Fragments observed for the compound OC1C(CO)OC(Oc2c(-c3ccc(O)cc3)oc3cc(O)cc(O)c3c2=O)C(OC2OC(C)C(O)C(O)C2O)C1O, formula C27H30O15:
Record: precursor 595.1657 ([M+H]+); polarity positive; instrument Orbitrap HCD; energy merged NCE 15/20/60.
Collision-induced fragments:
- Intense (30-100%): 287.0554 [C15H11O6+]
- Moderate (5-30%): 129.0542 [C6H9O3+],85.0280 [C4H5O2+],71.0488 [C4H7O+]
- Faint (0-5%): 153.0181 [C7H5O4+],97.0280 [C5H5O2+],69.0331 [C4H5O+],57.0332 [C3H5O+]
